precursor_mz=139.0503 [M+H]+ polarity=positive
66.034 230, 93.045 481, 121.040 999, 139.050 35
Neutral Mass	138.0429
Candidate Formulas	C6H6N2O2 (+0.7 ppm)
Formula	C6H6N2O2
Fragments	121.040 C6H5N2O+; 93.045 C5H5N2+
Neutral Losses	H2O (water) to 121.040, CH2O2 (formic acid (or H2O + CO)) to 93.045
Rdbe	5
Class	Azoles / Imidazoles
Smiles	O=C(O)C=Cc1cnc[nH]1
Name	urocanic acid
Reported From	Homo sapiens
Instrument	Orbitrap ID-X
Collision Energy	merged NCE 20/30/60
